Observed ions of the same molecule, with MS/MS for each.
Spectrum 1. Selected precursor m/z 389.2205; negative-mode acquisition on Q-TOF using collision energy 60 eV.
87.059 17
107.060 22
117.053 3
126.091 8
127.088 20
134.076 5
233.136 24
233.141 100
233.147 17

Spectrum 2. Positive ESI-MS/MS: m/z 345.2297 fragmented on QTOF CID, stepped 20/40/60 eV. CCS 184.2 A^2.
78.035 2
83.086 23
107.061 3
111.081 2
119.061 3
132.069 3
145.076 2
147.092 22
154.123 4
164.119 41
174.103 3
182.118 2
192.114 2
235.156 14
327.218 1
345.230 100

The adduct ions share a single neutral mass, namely 344.2223 from 389.2205 as [M+HCOO]-, 344.2224 from 345.2297 as [M+H]+.
Which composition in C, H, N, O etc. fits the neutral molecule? C19H28N4O2. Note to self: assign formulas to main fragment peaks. from the [M+HCOO]- precursor, 233.141 C12H17N4O-; 127.088 C6H11N2O-. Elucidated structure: CC(NC(=O)C1CCCCC1)C(=O)NC1CCN(c2ccccn2)C1.
